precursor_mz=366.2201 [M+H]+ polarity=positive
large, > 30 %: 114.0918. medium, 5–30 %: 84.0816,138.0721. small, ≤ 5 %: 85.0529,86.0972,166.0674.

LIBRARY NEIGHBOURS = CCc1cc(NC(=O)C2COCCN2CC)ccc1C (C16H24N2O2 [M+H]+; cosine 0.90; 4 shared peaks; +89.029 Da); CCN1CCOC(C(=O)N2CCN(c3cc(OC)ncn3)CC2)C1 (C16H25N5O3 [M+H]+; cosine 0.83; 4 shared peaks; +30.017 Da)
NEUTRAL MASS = 365.2115
FORMULA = C19H28FN3O3
FRAGMENTS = 166.0674 C9H9FNO+; 138.0721 C8H9FN+; 114.0918 C6H12NO+; 84.0816 C5H10N+
SMILES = CCN1CCOCC1C(=O)NCC(c1cccc(F)c1)N1CCOCC1
NAME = 4-ethyl-N-[2-(3-fluorophenyl)-2-(morpholin-4-yl)ethyl]morpholine-3-carboxamide
INSTRUMENT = Bruker timsTOF Pro 2
COLLISION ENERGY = 40 eV
